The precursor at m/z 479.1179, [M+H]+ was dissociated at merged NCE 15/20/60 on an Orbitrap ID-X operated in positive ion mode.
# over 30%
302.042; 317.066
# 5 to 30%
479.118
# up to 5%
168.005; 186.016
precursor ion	C22H23O12+
fragments	317.066 C16H13O7+; 302.042 C15H10O7+
neutral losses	C6H10O5 (an anhydrohexose) to 317.066
formula	C22H22O12
class	Phenylpropanoids and polyketides / Flavonoids
np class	Shikimates and Phenylpropanoids > Flavonoids > Flavones
groups	phenol, alcohol, methoxy, glycoside, benzene ring
smiles	COc1c(OC2OC(CO)C(O)C(O)C2O)cc2oc(-c3ccc(O)c(O)c3)cc(=O)c2c1O
name	Nepitrin
